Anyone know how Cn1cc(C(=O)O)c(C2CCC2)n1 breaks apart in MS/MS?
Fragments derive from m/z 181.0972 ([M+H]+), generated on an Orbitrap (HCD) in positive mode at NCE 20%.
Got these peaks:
Strong [> 30 %]: 153.066 [C7H9N2O2+] 181.097 [C9H13N2O2+]
Medium [5–30 %]: 135.055 [C7H7N2O+]
Weak [≤ 5 %]: 55.054 [C4H7+]
